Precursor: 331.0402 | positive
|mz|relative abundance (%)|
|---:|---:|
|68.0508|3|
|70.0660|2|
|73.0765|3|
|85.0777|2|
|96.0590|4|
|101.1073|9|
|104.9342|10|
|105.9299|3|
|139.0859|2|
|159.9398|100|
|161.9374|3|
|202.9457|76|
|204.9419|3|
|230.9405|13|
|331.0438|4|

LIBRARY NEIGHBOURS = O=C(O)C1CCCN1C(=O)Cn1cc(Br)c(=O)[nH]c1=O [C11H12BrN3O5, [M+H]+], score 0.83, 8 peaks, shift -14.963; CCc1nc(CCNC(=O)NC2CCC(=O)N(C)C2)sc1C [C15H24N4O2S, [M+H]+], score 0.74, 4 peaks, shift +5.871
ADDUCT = [M+H]+
FORMULA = C11H15BrN4O3
SMILES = CN(C(=O)Cn1cc(Br)c(=O)[nH]c1=O)C1CCNC1
INSTRUMENT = Bruker timsTOF Pro 2
COLLISION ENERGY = 40 eV
CCS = 169.3
